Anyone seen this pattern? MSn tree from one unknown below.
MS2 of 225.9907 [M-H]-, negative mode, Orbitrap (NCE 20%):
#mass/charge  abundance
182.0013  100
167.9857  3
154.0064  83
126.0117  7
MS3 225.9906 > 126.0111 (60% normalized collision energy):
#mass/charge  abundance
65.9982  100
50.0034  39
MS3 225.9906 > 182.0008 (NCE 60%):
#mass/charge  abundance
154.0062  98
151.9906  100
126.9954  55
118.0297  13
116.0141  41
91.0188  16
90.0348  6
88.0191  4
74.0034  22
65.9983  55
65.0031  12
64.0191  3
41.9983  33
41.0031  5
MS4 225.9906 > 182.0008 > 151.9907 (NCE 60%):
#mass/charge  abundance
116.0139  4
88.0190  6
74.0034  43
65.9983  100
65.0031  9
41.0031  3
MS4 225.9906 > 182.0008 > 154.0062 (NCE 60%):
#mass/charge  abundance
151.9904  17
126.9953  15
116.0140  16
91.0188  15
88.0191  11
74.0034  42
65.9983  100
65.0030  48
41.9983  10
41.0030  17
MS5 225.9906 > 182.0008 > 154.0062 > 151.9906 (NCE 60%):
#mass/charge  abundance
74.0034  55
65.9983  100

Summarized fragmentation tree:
C9H5ClNO4- -(C3O4)-> C6H5ClN-
C9H5ClNO4- -(CO2)-> C8H5ClNO2- -(CH2O)-> C7H3ClNO-
C9H5ClNO4- -(CO2)-> C8H5ClNO2- -(CO)-> C7H5ClNO- -(H2)-> C7H3ClNO-
{"formula": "C9H6ClNO4", "smiles": "O=C(O)Cn1c(=O)oc2ccc(Cl)cc21"}
